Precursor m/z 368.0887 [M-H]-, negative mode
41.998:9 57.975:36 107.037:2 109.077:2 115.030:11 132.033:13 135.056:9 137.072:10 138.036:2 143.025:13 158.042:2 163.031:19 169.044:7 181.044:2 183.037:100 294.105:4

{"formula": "C16H17F2N3O3S", "fragments": "137.072 C7H9N2O-, 57.975 CNS-, 41.998 CNO-", "diagnostic_ions": "41.998 = cyanate", "class": "Benzene and substituted derivatives / Anilides", "groups": "amide; thioether; benzene ring; pyrimidine", "name": "MMP-9-IN-1", "smiles": "CCCc1cc(=O)[nH]c(SCC(=O)Nc2ccc(OC(F)F)cc2)n1", "instrument": "Orbitrap ID-X", "collision_energy": "NCE 60%"}
